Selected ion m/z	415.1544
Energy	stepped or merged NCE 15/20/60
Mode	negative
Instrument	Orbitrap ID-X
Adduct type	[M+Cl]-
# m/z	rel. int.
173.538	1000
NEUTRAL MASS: 380.1848
CANDIDATE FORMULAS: C21H24N4O3 (+0.4 ppm), C18H28ClF3N2O (+2.0 ppm), C15H30Cl2N6O (-2.1 ppm), C18H25FN4O4 (-2.6 ppm), C14H21FN10O2 (+4.5 ppm); 35 CHNOPSFCl formulas within 5 ppm
FORMULA: C21H24N4O3
PRECURSOR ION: C21H24ClN4O3-
